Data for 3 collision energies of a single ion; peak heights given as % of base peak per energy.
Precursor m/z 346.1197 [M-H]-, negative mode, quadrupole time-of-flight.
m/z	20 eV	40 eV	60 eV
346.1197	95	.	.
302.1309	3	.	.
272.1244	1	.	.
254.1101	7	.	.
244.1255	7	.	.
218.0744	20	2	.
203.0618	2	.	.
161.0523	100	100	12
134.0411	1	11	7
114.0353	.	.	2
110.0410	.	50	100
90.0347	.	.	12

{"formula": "C17H18FN3O4", "smiles": "O=C(O)CN(C(=O)c1ccn(-c2cccc(F)c2)n1)C1CCOCC1"}
